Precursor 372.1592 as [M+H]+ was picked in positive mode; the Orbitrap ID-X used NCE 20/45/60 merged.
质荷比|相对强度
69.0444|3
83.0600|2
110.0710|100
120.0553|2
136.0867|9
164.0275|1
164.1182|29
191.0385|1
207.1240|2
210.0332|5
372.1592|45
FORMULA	C17H21N7OS
SMILES	Cn1cc(-c2nc(C(=O)NC3CCN(c4nccn4C)CC3)cs2)cn1
